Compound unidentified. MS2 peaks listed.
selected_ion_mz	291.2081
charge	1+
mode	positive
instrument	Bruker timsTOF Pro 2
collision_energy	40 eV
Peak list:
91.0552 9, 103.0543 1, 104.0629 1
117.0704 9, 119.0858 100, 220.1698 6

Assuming [M+H]+, what neutral mass results? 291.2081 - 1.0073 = 290.2008 Da.
Filtering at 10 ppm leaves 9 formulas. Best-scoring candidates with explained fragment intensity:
C14H27FN2O3 +0.9 ppm, 8%
C17H26N2O2 +4.8 ppm, 100%
C22H26 -9.1 ppm, 95%
m/z 220.1698 fits C17H26N2O2 (as C14H22NO+) and rules out C22H26.
C17H26N2O2 accounts for the largest share of fragment intensity and is selected (+4.8 ppm, RDBE 6).
Peak-by-peak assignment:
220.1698 C14H22NO+, loss of C3H5NO
119.0858 C9H11+, loss of C8H16N2O2
117.0704 C9H9+, loss of C8H18N2O2
91.0552 C7H7+, loss of C10H20N2O2; benzyl/tropylium
Fragment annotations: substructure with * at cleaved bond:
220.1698 *N(CCc1ccc(C)cc1)CC1CCCO1
119.0858 *CCc1ccc(C)cc1
117.0704 *CCc1ccc(C)cc1
91.0552 *c1ccc(C)cc1
Note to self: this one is Cc1ccc(CCN(CC2CCCO2)C(=O)C(C)N)cc1, C17H26N2O2.
